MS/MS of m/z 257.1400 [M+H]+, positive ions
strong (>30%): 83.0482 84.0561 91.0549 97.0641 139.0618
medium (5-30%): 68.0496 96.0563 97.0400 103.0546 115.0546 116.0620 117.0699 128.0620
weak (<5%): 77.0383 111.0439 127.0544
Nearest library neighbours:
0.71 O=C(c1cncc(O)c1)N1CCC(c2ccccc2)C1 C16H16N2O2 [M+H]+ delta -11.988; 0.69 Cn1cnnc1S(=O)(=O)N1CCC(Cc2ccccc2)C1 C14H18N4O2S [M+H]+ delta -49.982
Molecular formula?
C14H16N4O
What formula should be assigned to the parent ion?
C14H17N4O+
Major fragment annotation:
91.0549 C7H7+; 84.0561 C3H6N3+; 83.0482 C5H7O+
Identify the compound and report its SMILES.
Cn1nncc1C(=O)N1CCC1Cc1ccccc1
Instrument:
Bruker timsTOF Pro 2
Collision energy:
60 eV
CCS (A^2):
154.9
